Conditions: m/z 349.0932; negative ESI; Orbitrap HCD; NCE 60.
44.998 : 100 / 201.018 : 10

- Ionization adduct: [M+HCOO]-
- What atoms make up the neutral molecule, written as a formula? C16H16O6
- What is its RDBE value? 9
- Identify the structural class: Phenylpropanoids and polyketides > Coumarins and derivatives
- Compound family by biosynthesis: Shikimates and Phenylpropanoids > Coumarins
- Canonical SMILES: CC(C)(O)C(O)COc1c2ccoc2cc2oc(=O)ccc12
- Can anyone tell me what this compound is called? Oxypeucedanin
- Family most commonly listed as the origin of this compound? Apiaceae
